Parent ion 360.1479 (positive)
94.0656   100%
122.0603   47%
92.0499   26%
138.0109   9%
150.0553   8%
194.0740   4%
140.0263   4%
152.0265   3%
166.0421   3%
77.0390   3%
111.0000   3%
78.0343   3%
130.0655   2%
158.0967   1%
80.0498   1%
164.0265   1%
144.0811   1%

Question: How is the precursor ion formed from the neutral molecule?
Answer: [M+H]+
Question: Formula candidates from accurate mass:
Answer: C14H25ClF3N3S (-1.0 ppm), C19H22ClN3O2 (+1.6 ppm), C13H24ClF2N3O4 (-4.8 ppm); 69 CHNOPSFCl formulas within 10 ppm
Question: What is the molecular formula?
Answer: C19H22ClN3O2
Question: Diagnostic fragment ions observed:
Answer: 77.0390 = phenyl
Question: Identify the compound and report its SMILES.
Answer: Cc1ccn(CC(=O)NC2CCCN(c3ccccc3Cl)C2)c(=O)c1
Question: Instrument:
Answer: Bruker timsTOF Pro 2
Question: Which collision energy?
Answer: 60 eV
Question: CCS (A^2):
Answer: 183.3
